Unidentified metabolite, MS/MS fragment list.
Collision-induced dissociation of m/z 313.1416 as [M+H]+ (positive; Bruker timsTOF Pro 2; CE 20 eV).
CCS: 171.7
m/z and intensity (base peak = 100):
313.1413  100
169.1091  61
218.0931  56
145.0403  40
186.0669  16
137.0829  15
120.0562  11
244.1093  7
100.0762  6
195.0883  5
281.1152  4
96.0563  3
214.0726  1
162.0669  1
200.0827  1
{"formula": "C15H16N6O2", "smiles": "COC1CC(c2ncn[nH]2)N(C(=O)c2n[nH]c3ccccc23)C1"}
